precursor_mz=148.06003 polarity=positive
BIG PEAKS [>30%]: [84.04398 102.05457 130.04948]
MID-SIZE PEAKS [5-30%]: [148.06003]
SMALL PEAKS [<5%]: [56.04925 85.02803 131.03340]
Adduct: [M+H]+
Neutral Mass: 147.0532
Formula: C5H9NO4
Fragments: 130.04948 C5H8NO3+, 102.05457 C4H8NO2+, 84.04398 C4H6NO+
Neutral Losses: H2O (water) to 130.04948; CH2O2 (formic acid (or H2O + CO)) to 102.05457
Class: Carboxylic acids and derivatives / Amino acids, peptides, and analogues
Np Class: Amino acids and Peptides; Small peptides; Aminoacids
Smiles: NC(CCC(=O)O)C(=O)O
Name: L-glutamic acid
Reported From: Caenorhabditis elegans, Pisum sativum, Escherichia coli, Vicia faba and 21 more
Instrument: Orbitrap ID-X
Collision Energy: NCE 15
